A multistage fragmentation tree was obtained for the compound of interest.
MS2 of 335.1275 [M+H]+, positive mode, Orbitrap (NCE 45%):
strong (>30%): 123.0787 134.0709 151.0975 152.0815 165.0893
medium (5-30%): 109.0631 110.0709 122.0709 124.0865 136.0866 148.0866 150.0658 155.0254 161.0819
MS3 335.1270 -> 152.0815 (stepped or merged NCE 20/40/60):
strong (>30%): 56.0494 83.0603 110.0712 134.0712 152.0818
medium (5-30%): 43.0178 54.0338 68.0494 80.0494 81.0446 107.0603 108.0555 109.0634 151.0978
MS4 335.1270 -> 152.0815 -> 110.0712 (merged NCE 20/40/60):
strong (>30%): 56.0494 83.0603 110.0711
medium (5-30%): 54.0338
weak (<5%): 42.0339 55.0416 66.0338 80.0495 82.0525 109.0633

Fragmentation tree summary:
C16H20ClN4O2+ -(C9H10ClNO)-> C7H10N3O+ -(C2H2O)-> C5H8N3+
Formula: C16H19ClN4O2
Smiles: Cc1cc(Cl)ccc1OCC(=O)Nc1cn[nH]c1C1CCNC1
